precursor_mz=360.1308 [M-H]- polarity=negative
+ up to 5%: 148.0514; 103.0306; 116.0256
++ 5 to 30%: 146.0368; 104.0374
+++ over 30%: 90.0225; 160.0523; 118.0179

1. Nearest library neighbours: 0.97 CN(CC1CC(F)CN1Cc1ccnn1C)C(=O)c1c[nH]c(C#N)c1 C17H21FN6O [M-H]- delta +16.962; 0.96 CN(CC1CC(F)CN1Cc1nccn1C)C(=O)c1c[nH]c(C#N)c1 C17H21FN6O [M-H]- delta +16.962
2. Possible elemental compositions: C17H20FN5OS (+2.3 ppm), C16H25ClFN3OS (-2.8 ppm), C19H21ClFN3O (+6.5 ppm), C17H17F2N5O2 (+8.4 ppm), C15H20N7O2P (-9.8 ppm); 76 CHNOPSFCl formulas within 10 ppm
3. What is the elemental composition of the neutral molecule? C17H20FN5OS
4. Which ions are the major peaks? 160.0523 C8H6N3O-; 148.0514 C7H6N3O-; 146.0368 C7H4N3O-
5. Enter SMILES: C1(F)CC(CN(C)C(=O)c2c[nH]c(C#N)c2)N(Cc2csc(C)n2)C1
6. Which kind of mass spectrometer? Bruker timsTOF Pro 2
7. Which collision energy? 60 eV
8. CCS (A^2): 185.2
